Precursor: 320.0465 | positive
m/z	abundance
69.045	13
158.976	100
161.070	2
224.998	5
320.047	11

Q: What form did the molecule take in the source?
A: [M+H]+
Q: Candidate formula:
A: C14H11Cl2N5
Q: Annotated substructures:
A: benzene ring, imidazole, pyrimidine, aryl chloride
Q: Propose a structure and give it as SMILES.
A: c1(-n2ccnc2)cc(NCc2ccc(Cl)cc2Cl)ncn1
Q: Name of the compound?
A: N-[(2,4-dichlorophenyl)methyl]-6-(1H-imidazol-1-yl)pyrimidin-4-amine
Q: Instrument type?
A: Orbitrap ID-X
Q: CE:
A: NCE 45%
